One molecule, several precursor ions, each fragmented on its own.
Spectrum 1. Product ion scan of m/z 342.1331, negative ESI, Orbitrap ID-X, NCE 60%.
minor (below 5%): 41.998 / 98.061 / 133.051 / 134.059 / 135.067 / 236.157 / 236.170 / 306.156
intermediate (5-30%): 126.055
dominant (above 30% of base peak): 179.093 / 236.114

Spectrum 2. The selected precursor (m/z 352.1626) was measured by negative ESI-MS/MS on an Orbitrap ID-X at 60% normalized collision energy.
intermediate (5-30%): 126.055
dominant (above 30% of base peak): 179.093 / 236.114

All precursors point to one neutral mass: 307.1637 from 342.1331 as [M+Cl]-; 307.1644 from 352.1626 as [M+HCOO]-.
FORMULA: C14H21N5O3
FRAGMENTS: from the [M+Cl]- precursor, 236.114 C10H14N5O2-, 179.093 C8H11N4O-, 134.059 C6H6N4-
SMILES: CCCC(=O)NCC(=O)Nc1cnc(N2CCOCC2)nc1
